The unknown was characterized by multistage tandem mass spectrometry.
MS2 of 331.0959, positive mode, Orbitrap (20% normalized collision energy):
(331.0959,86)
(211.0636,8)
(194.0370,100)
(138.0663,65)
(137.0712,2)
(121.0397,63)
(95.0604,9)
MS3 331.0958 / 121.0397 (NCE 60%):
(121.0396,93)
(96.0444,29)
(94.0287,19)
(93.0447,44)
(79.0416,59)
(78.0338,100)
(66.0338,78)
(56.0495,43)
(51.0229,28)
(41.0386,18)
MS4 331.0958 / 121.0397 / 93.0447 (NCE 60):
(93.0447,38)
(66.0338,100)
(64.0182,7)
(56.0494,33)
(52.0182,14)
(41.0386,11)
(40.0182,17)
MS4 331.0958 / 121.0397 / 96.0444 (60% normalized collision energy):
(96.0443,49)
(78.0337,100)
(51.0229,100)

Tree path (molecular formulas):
C16H16ClN4O2+, minus C10H11ClN2O gives C6H5N2O+, minus CO gives C5H5N2+
Precursor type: [M+H]+. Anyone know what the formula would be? C16H15ClN4O2. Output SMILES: O=C(Nc1cccnc1)NC1CC(=O)N(c2ccc(Cl)cc2)C1.
